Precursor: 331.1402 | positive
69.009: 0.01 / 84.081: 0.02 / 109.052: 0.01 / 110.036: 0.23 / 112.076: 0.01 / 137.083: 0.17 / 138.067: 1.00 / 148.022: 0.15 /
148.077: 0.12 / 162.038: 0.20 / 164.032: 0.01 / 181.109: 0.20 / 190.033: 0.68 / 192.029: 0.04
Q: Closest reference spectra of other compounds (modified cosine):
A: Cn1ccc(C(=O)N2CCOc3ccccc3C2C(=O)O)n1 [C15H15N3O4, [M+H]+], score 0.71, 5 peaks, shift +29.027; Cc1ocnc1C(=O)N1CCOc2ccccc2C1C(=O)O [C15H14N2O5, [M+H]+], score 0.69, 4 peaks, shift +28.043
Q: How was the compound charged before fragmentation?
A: [M+H]+
Q: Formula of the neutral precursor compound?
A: C16H18N4O4
Q: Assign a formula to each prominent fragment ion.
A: 181.109 C8H13N4O+, 148.077 C9H10NO+, 138.067 C6H8N3O+, 137.083 C6H9N4+, 110.036 C4H4N3O+
Q: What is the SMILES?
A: CCn1nc(C)c(C(=O)N2CCOc3ccccc3C2C(=O)O)n1
Q: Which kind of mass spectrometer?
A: Bruker timsTOF Pro 2
Q: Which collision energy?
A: 40 eV
Q: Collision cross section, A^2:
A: 173.9
